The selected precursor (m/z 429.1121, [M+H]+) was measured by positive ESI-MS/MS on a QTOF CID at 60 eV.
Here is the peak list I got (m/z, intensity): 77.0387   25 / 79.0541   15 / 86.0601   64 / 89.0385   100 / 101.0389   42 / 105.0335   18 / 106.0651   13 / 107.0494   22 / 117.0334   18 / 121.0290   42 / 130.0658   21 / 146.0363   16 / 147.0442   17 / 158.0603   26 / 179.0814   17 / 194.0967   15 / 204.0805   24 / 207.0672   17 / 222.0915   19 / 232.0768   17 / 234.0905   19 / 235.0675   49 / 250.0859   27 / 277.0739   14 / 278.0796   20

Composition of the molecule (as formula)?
C21H20N2O6S
Which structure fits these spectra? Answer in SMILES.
Cc1ccc(NC(=O)c2cc(=O)c3ccccc3o2)cc1S(=O)(=O)N1CCOCC1
